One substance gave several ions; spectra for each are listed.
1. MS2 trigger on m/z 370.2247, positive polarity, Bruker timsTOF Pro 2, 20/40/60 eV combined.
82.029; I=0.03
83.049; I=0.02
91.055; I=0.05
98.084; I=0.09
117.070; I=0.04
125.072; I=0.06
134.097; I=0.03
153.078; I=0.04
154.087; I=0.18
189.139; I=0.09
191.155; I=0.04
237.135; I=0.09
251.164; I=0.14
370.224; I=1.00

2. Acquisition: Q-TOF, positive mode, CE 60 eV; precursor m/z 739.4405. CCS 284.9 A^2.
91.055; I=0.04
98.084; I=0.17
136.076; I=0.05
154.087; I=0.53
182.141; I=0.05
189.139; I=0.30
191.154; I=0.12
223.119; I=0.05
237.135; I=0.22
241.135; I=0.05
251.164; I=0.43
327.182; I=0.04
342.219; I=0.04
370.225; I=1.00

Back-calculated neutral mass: 369.2174 from 370.2247 as [M+H]+, 369.2166 from 739.4405 as [2M+H]+.
FORMULA	C20H27N5O2
FRAGMENTS	from the [M+H]+ precursor, 237.135 C11H17N4O2+, 189.139 C12H17N2+, 125.072 C6H9N2O+, 98.084 C5H10N2+, 91.055 C7H7+
SMILES	CN1CCN(C(=O)c2cn(C3CCOCC3)nn2)CC1Cc1ccccc1
